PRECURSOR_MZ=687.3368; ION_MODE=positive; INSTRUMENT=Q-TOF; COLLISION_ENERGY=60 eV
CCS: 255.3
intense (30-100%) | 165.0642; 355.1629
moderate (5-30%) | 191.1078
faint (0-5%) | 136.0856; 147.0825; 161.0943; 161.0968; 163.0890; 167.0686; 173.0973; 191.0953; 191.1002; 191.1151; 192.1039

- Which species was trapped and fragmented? [2M+Na]+
- Computed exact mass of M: 332.1736
- Key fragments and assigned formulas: 355.1629 C18H24N2NaO4+, 191.1078 C12H15O2+, 165.0642 C6H10N2NaO2+
- Anyone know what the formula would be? C18H24N2O4
- Rings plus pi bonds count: 8
- Give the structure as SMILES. O=C(NCC(=O)NC1(c2ccc(OC)cc2)CCOCC1)C1CC1
- Known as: 2-(cyclopropylformamido)-N-[4-(4-methoxyphenyl)oxan-4-yl]acetamide
